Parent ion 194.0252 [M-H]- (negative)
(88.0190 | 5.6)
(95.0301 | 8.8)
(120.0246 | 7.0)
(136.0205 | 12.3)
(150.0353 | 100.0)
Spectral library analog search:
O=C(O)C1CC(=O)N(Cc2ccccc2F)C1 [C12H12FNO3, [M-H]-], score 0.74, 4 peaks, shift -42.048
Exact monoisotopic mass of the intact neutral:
195.0332
What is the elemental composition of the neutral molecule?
C9H6FNO3
Substructures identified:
carboxylic acid, benzene ring, aryl fluoride
Which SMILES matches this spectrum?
C(C(=O)O)c1noc2ccc(F)cc12
Instrument:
Orbitrap ID-X, MSn scans merged into one pseudo-MS2
CE:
stepped or merged NCE 15/20/40/60
